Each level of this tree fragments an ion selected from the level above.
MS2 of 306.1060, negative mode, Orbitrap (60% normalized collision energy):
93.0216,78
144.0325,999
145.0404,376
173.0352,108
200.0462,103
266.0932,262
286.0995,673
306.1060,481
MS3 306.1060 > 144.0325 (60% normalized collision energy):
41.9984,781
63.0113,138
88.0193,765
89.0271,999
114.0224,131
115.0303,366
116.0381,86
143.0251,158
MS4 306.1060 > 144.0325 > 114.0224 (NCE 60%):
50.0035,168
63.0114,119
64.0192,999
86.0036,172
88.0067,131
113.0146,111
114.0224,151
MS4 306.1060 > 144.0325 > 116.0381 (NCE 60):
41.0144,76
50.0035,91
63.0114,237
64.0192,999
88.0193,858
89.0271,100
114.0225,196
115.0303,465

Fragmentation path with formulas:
C15H14F2N3O2- -(C7H10F2NO)-> C8H4N2O- -(CH2O)-> C7H2N2-
C15H14F2N3O2- -(C7H10F2NO)-> C8H4N2O- -(CO)-> C7H4N2-
adduct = [M-H]-
formula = C15H15F2N3O2
smiles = O=C(c1ccc2c(=O)[nH]cnc2c1)N1CCC(C(F)F)CC1
